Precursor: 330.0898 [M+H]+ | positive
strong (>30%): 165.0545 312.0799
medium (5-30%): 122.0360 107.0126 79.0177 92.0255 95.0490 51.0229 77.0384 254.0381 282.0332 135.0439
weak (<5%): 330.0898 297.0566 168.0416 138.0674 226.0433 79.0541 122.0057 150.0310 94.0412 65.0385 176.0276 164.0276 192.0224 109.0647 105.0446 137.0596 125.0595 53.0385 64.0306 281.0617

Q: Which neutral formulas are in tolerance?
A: C11H22Cl2N3O2P (-0.4 ppm), C10H18Cl2FN5O2 (+1.1 ppm), C16H15N3O3S (-2.7 ppm), C9H15N9OS2 (-4.8 ppm), C12H18ClF2NO5 (-5.0 ppm); 37 CHNOPSFCl formulas within 5 ppm
Q: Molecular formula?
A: C16H15N3O3S
Q: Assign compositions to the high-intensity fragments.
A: 312.0799 C16H14N3O2S+; 165.0545 C9H9O3+; 122.0360 C7H6O2+
Q: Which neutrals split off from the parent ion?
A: H2O (water) to 312.0799
Q: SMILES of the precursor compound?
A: c1(NC(=O)c2ccc(OC)cc2OC)c(C)ccc2nsnc12
Q: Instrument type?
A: Orbitrap ID-X, MSn scans merged into one pseudo-MS2
Q: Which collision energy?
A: merged NCE 20/30/40/60
